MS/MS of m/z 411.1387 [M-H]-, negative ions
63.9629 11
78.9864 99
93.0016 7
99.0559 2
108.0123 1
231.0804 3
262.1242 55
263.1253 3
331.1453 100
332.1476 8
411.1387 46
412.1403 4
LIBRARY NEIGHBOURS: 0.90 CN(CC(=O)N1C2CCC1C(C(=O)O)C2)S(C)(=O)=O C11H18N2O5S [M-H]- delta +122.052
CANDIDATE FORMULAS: C16H30Cl2N4O2S (-1.6 ppm), C14H28N4O6S2 (+2.3 ppm), C24H26Cl2N2 (-3.2 ppm); 175 CHNOPSFCl formulas within 10 ppm
FORMULA: C14H28N4O6S2
PRECURSOR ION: C14H27N4O6S2-
SMILES: CCS(=O)(=O)NCC(=O)N1CCCC1CN(C)C(=O)CN(C)S(C)(=O)=O
NAME: N-{[(2R)-1-(2-ethanesulfonamidoacetyl)pyrrolidin-2-yl]methyl}-N-methyl-2-(N-methylmethanesulfonamido)acetamide
INSTRUMENT: Bruker timsTOF Pro 2
COLLISION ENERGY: 20/40/60 eV combined
CCS: 190.5
